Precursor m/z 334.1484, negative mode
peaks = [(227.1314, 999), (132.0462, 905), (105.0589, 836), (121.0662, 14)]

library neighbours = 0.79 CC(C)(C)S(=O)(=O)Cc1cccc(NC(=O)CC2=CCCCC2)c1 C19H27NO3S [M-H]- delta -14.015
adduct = [M-H]-
formula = C18H25NO3S
groups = amide, methoxy, benzene ring
smiles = COCCS(=O)Cc1cccc(NC(=O)C2CC3CCC2C3)c1
name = N-{3-[(2-methoxyethanesulfinyl)methyl]phenyl}bicyclo[2.2.1]heptane-2-carboxamide
instrument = Bruker timsTOF Pro 2
collision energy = 60 eV
ccs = 182.9
